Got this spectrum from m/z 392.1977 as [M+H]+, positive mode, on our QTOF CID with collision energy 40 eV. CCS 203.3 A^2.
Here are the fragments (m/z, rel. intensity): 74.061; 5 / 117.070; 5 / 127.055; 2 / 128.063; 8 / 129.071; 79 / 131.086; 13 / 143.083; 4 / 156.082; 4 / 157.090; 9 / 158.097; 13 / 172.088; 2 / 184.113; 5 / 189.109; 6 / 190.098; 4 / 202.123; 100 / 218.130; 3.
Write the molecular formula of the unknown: C23H25N3O3. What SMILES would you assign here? CCOc1ccc(-c2noc(CN3CCOC4(CCc5ccccc54)C3)n2)cc1.
